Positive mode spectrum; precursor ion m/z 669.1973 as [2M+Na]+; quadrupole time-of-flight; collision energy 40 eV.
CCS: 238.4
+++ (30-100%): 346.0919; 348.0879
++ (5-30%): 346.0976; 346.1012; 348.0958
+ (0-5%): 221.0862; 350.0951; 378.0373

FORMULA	C15H18ClN3O3
PRECURSOR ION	C30H36Cl2N6NaO6+
